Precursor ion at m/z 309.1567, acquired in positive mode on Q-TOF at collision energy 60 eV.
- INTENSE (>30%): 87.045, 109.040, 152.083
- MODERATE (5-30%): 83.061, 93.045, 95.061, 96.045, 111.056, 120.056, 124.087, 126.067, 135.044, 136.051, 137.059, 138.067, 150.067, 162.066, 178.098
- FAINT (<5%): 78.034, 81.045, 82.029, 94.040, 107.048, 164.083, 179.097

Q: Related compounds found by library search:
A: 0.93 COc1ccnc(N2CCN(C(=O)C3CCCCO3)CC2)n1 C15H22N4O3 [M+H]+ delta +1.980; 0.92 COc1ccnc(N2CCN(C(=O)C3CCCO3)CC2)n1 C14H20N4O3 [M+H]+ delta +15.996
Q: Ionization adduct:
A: [M+H]+
Q: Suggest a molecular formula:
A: C14H20N4O4
Q: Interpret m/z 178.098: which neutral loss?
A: C5H9NO3
Q: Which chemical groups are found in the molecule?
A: amide; methoxy; piperazine; pyrimidine
Q: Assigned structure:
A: COc1ccnc(N2CCN(C(=O)C3COCCO3)CC2)n1
Q: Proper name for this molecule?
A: 2-[4-(1,4-dioxane-2-carbonyl)piperazin-1-yl]-4-methoxypyrimidine
